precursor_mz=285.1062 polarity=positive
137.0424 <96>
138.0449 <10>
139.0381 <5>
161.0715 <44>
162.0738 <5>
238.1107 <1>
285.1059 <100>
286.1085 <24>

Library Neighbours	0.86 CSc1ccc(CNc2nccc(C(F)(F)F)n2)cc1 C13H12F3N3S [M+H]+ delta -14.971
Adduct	[M+H]+
Formula	C16H16N2OS
Fragments	161.0715 C9H9N2O+, 137.0424 C8H9S+
Name	6-({[4-(methylsulfanyl)phenyl]methyl}amino)-2,3-dihydro-1H-isoindol-1-one
Smiles	CSc1ccc(CNc2ccc3c(c2)C(=O)NC3)cc1
Instrument	Bruker timsTOF Pro 2
Collision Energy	20 eV
Ccs	172.1
